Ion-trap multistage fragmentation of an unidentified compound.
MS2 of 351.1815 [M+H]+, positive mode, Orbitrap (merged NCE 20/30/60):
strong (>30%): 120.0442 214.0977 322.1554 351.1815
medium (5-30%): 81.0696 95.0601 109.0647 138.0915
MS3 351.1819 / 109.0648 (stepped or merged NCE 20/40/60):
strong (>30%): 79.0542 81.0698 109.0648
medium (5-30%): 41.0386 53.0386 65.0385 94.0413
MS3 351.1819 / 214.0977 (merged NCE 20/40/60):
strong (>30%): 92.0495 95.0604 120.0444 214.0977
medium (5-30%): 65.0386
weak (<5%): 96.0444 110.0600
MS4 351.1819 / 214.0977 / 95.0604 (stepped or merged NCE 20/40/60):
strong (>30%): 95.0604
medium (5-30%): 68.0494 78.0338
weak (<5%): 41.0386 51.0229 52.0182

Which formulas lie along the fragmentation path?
C20H23N4O2+, minus C13H14N4O gives C7H9O+
C20H23N4O2+, minus C8H11NO gives C12H12N3O+, minus C7H5NO gives C5H7N2+
Neutral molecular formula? C20H22N4O2
SMILES: O=C(Nc1cccnc1)c1ccc(NC(=O)C2CC23CCNCC3)cc1
